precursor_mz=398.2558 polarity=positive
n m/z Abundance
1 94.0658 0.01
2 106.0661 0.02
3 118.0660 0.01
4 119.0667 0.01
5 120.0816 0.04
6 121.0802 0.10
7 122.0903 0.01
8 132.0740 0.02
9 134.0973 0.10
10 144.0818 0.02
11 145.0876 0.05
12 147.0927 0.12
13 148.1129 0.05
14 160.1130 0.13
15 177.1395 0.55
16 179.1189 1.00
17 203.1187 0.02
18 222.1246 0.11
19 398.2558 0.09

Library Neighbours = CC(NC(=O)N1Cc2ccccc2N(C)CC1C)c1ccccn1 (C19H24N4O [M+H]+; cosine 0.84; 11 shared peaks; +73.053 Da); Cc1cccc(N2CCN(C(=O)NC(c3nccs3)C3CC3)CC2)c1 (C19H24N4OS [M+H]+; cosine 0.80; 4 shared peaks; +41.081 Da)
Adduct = [M+H]+
Formula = C22H31N5O2
Fragments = 222.1246 C11H16N3O2+, 179.1189 C10H15N2O+, 177.1395 C11H17N2+, 160.1130 C11H14N+, 147.0927 C9H11N2+
Rdbe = 10
Smiles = COCCn1cc2c(n1)C(NC(=O)N1Cc3ccccc3N(C)CC1C)CCC2
Instrument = Bruker timsTOF Pro 2
Collision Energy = 20/40/60 eV combined
Ccs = 194.4
